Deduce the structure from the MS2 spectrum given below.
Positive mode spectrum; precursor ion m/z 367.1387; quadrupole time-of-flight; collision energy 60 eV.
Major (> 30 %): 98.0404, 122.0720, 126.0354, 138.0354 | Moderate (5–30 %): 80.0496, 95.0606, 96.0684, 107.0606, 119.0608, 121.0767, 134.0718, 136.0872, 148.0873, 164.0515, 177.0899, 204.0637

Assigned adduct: [M+H]+. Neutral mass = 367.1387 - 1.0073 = 366.1314 Da.
Elemental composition C17H17F3N4O2 (+2.9 ppm, RDBE 10), picked from 100 formulas within 10 ppm.
Observed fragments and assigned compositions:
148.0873 C8H10N3+, loss of C9H8F3NO2
138.0354 C7H5FNO+, loss of C10H13F2N3O
136.0872 C7H10N3+, loss of C10H8F3NO2
126.0354 C6H5FNO+, loss of C11H13F2N3O
98.0404 C5H5FN+, loss of C12H13F2N3O2
96.0684 C5H8N2+, loss of C12H10F3N2O2
95.0606 C5H7N2+, loss of C12H11F3N2O2
Bond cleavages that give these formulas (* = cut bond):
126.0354 *Nc1ccc(F)cc1O*
96.0684 *c1cnn(C)c1C
95.0606 *c1cnn(C)c1C
These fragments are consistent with 2-(2,2-difluoroethoxy)-N-{[3-(1,5-dimethyl-1H-pyrazol-4-yl)-1,2-oxazol-5-yl]methyl}-4-fluoroaniline, C17H17F3N4O2 (N(Cc1cc(-c2cnn(C)c2C)no1)c1ccc(F)cc1OCC(F)F).
